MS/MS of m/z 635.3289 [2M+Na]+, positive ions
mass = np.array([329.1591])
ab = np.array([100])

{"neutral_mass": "306.1692", "formula": "C15H22N4O3", "precursor_ion": "C30H44N8NaO6+", "fragments": "329.1591 C15H22N4NaO3+", "smiles": "CCOc1ncccc1CNC(=O)NC1CCCCNC1=O", "instrument": "Bruker timsTOF Pro 2", "collision_energy": "40 eV", "ccs": "245.4"}
